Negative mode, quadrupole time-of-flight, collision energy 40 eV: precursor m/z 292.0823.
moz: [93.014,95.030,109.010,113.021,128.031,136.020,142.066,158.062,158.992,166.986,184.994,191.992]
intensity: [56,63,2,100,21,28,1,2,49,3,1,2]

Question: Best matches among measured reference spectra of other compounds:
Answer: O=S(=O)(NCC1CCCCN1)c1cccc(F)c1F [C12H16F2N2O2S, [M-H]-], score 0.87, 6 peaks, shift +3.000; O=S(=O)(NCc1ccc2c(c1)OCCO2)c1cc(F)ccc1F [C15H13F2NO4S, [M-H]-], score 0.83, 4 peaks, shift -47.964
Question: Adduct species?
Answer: [M-H]-
Question: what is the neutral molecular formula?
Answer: C12H17F2NO3S
Question: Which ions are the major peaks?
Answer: 158.992 C6H4FO2S-; 113.021 C6H3F2-; 95.030 C6H4F-; 93.014 C6H2F-
Question: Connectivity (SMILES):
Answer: COC(CNS(=O)(=O)c1cccc(F)c1F)C(C)C
Question: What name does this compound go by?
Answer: 2,3-difluoro-N-(2-methoxy-3-methylbutyl)benzene-1-sulfonamide
